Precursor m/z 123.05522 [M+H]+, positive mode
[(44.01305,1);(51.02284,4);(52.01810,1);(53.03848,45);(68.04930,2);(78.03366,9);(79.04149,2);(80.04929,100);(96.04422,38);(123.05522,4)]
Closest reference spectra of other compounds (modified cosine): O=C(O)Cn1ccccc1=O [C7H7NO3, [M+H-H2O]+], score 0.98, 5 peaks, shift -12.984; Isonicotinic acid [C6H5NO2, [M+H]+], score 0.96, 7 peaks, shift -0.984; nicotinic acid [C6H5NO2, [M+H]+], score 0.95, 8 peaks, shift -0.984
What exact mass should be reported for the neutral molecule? 122.0480
Based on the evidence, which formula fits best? C6H6N2O
Which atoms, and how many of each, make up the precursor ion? C6H7N2O+
What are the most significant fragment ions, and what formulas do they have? 80.04929 C5H6N+; 78.03366 C5H4N+
Assign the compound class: Pyridines and derivatives / Pyridinecarboxylic acids and derivatives
Biosynthetic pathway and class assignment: Alkaloids / Nicotinic acid alkaloids / Pyridine alkaloids
Name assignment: nicotinamide
Predicted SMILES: NC(=O)c1cccnc1
Producer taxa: Homo sapiens, Crocus sativus and 4 more
Instrument: Orbitrap ID-X
CE: NCE 60%
